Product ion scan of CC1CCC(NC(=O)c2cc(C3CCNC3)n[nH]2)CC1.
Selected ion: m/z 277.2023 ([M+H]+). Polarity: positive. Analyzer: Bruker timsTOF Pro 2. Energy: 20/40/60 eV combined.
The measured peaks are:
-----
164.0828;100% <C8H10N3O+>
277.2031;77% <C15H25N4O+>
181.1094;18% <C8H13N4O+>
135.0561;15% <C7H7N2O+>
162.0671;7% <C8H8N3O+>
77.0387;7% <C6H5+>
79.0545;3% <C6H7+>
80.0498;2% <C5H6N+>
147.0558;2% <C8H7N2O+>
-----
Ion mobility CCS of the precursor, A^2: 182.1
